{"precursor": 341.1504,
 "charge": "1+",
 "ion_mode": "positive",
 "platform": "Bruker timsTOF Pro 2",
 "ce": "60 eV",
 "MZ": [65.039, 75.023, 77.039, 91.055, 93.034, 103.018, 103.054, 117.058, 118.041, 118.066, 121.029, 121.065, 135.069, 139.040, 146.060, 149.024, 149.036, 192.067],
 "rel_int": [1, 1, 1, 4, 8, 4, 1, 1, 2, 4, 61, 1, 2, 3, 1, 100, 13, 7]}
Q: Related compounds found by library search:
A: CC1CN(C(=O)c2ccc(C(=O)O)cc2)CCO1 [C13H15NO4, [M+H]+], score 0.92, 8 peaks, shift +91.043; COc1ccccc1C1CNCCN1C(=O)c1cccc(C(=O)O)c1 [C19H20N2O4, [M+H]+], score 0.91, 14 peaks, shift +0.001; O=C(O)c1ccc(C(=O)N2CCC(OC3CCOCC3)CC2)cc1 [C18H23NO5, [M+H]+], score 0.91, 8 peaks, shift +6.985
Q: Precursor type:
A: [M+H]+
Q: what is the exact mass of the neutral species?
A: 340.1423
Q: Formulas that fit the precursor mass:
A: C14H23F3N2O2S (-0.3 ppm), C19H26ClFS (+1.0 ppm), C19H20N2O4 (+2.4 ppm), C9H19ClF2N10 (-5.7 ppm); 62 CHNOPSFCl formulas within 10 ppm
Q: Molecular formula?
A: C19H20N2O4
Q: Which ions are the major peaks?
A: 192.067 C10H10NO3+, 149.024 C8H5O3+, 121.029 C7H5O2+, 118.066 C8H8N+, 93.034 C6H5O+
Q: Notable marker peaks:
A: 91.055 = benzyl/tropylium
Q: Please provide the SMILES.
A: COc1ccccc1C1CNCCN1C(=O)c1ccc(C(=O)O)cc1
